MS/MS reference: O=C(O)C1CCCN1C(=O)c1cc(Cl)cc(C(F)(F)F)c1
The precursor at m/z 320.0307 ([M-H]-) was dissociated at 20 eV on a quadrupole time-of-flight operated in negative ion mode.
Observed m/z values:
178.9880, 108; 220.0580, 56; 228.0034, 37
236.0282, 468; 240.0641, 1000; 256.0346, 612
276.0406, 372; 320.0307, 619
Collision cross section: 176.6
